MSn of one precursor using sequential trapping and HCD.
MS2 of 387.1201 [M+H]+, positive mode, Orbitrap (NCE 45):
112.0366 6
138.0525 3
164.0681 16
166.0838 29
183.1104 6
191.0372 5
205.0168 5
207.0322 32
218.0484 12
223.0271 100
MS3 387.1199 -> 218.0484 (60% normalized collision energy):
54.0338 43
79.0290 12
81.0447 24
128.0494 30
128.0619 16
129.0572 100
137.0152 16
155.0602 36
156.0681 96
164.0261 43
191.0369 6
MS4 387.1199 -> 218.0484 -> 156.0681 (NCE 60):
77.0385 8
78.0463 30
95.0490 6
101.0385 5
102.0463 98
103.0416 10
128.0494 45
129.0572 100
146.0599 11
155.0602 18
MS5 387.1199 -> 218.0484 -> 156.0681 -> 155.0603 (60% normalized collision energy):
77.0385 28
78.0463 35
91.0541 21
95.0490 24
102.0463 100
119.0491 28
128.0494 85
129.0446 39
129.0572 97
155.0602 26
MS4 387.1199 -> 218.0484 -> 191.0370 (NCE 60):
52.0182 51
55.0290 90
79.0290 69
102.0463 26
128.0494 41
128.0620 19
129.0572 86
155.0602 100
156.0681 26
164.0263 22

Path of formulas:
C17H19ClF3N4O+ -(C6H10F3NO)-> C11H9ClN3+ -(CHN)-> C10H8ClN2+
Q: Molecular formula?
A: C17H18ClF3N4O
Q: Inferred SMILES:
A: O=C(NCC1CCN(CC(F)(F)F)C1)c1cc(-c2ccccc2Cl)n[nH]1
